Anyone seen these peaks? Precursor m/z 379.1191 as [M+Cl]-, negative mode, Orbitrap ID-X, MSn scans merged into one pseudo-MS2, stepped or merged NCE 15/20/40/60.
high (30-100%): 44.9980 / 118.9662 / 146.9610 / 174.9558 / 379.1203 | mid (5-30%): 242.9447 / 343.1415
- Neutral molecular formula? C17H20N4O4
- What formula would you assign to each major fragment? 343.1415 C17H19N4O4-
- Losses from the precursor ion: ClH (hydrogen chloride) to 343.1415
- 2D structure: COc1cc(C(=O)NC2CN(c3cnccn3)C2)cc(OC)c1OC
- Compound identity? 3,4,5-trimethoxy-N-[1-(pyrazin-2-yl)azetidin-3-yl]benzamide
